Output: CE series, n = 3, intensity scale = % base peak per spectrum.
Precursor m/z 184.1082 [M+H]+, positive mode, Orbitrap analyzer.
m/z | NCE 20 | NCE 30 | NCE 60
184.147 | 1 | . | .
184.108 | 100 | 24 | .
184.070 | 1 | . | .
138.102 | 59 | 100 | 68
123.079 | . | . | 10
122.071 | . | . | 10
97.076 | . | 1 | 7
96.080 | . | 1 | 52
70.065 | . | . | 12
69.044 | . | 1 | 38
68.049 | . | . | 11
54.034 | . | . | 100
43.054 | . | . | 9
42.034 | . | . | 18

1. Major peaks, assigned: 138.102 C7H12N3+
2. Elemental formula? C8H13N3O2
3. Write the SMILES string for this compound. CC(C)c1nc(CC(=O)O)n(C)n1
